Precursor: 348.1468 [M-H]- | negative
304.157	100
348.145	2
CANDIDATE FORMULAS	C19H19N5O2 (+0.6 ppm), C10H25ClFN5O5 (+3.6 ppm), C12H24FN7S2 (+6.3 ppm); 54 CHNOPSFCl formulas within 10 ppm
FORMULA	C19H19N5O2
PRECURSOR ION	C19H18N5O2-
NEUTRAL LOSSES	CO2 (carbon dioxide) to 304.157
SMILES	n1cc(C=C2CN(CC)Cc3c2nc2ccccc2c3C(=O)O)n(C)n1
INSTRUMENT	Bruker timsTOF Pro 2
COLLISION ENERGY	20 eV
CCS	202.7
